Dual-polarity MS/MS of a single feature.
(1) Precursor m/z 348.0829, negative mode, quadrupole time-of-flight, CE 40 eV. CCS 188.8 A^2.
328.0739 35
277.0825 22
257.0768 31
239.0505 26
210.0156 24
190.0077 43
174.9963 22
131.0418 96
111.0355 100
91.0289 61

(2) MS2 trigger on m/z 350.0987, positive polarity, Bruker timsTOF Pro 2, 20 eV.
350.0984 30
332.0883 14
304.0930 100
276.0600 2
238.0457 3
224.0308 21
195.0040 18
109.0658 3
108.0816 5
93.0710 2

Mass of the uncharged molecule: 349.0902 from 348.0829 as [M-H]-, 349.0914 from 350.0987 as [M+H]+.
1. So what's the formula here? C13H17F2N3O4S
2. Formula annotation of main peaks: from the [M+H]+ precursor, 332.0883 C13H16F2N3O3S+, 304.0930 C12H16F2N3O2S+, 238.0457 C7H10F2N3O2S+, 224.0308 C6H8F2N3O2S+, 195.0040 C5H5F2N2O2S+
3. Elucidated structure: O=C(O)C1CC12CCN(S(=O)(=O)c1cnn(CC(F)F)c1)CC2
